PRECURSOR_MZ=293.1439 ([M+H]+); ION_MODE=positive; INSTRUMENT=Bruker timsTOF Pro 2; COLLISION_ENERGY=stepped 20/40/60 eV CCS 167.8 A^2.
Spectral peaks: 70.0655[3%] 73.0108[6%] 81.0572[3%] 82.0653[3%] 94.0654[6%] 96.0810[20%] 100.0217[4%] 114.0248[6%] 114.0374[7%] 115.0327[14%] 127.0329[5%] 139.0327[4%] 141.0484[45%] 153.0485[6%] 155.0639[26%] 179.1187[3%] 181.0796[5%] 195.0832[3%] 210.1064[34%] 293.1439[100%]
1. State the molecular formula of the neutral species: C14H20N4OS
2. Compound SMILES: c1(C)cc(CN2CCN(c3nc(C)cs3)C(C)C2)no1
